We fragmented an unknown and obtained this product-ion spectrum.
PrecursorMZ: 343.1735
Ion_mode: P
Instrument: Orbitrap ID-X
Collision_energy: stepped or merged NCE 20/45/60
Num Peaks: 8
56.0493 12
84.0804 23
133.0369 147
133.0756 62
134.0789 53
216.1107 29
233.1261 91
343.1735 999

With [M+Na]+ as the ion type, we get M = 343.1735 - 22.9892 = 320.1843.
Filtering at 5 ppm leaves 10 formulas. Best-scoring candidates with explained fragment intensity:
C10H25N8O2P +1.5 ppm, 63%
C16H24N4O3 -1.8 ppm, 87%
C9H21FN10O2 +3.1 ppm, 85%
C9H24N10OS -3.9 ppm, 78%
The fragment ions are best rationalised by C16H24N4O3 (delta -1.8 ppm, RDBE 7).
Peak-by-peak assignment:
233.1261 C11H18N2NaO2+, loss of C5H6N2O
133.0756 C8H9N2+, loss of C8H15N2NaO3
133.0369 C5H6N2NaO+, loss of C11H18N2O2
Possible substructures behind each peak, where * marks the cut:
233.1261 *C1CCN(C(=O)NCC2CCCO2)CC1
133.0369 *Oc1ncc(C)cn1
So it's Cc1cnc(OC2CCN(C(=O)NCC3CCCO3)CC2)nc1, which fits C16H24N4O3.
